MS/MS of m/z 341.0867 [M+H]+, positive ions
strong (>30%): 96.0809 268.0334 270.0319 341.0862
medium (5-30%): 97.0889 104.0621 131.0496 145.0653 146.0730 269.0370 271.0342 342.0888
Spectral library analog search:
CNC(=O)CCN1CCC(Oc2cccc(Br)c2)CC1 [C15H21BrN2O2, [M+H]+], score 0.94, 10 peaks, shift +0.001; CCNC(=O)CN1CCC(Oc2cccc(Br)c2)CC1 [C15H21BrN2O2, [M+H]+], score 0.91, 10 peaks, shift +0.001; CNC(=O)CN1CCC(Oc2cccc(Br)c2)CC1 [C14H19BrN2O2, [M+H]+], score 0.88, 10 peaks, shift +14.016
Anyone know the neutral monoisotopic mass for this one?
340.0786
Molecular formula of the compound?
C15H21BrN2O2
How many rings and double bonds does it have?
6
Functional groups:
amide; tertiary amine; benzene ring; piperidine; aryl bromide
Elucidated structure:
CN(C)C(=O)CN1CCC(Oc2cccc(Br)c2)CC1
MS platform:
Bruker timsTOF Pro 2
CE:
stepped 20/40/60 eV
Collision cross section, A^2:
178.7
